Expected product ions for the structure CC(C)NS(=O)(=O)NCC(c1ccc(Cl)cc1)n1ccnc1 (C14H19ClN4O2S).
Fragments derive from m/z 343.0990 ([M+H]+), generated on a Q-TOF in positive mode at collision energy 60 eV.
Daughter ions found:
peak_mz & norm. int. (%) & assignment \\
69.046 & 7 & C3H5N2+ \\
91.055 & 14 & C7H7+ \\
102.048 & 3 & C8H6+ \\
104.050 & 3 &  \\
117.058 & 35 & C8H7N+ \\
118.066 & 52 & C8H8N+ \\
119.074 & 100 & C8H9N+ \\
125.016 & 7 & C7H6Cl+ \\
137.016 & 3 &  \\
152.027 & 3 &  \\
153.035 & 4 &  \\
154.043 & 17 & C8H9ClN+ \\
